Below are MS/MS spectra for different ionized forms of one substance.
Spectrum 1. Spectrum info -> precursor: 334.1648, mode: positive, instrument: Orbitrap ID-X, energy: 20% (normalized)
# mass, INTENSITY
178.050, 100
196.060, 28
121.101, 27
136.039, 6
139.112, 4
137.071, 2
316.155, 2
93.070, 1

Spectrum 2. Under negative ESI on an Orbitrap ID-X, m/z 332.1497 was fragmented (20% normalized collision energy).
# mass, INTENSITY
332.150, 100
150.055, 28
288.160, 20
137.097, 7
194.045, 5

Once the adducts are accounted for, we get 333.1575 from 334.1648 as [M+H]+; 333.1570 from 332.1497 as [M-H]-.
1. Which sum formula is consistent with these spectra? C18H23NO5
2. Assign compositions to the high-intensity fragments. from the [M+H]+ precursor, 196.060 C9H10NO4+; 178.050 C9H8NO3+; 139.112 C9H15O+; 136.039 C7H6NO2+; 121.101 C9H13+
3. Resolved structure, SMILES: CC(=O)Oc1ccc(NC(=O)CCC2CCCCC2)c(C(=O)O)c1
